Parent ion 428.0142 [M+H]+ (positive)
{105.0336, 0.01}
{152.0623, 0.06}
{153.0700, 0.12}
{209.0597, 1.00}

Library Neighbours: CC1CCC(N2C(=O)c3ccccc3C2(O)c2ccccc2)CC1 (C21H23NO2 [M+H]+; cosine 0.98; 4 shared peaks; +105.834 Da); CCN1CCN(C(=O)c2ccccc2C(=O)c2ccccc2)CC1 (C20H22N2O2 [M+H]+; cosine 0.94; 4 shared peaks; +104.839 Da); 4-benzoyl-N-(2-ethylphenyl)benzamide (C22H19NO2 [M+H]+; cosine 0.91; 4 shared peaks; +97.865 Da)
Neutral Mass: 427.0069
Formula: C20H14INO2
Fragments: 209.0597 C14H9O2+; 153.0700 C12H9+; 152.0623 C12H8+
Smiles: O=C1c2ccccc2C(O)(c2ccccc2)N1c1ccc(I)cc1
Name: 3-hydroxy-2-(4-iodophenyl)-3-phenyl-1-isoindolinone
Instrument: Orbitrap ID-X
Collision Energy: merged NCE 15/20/60
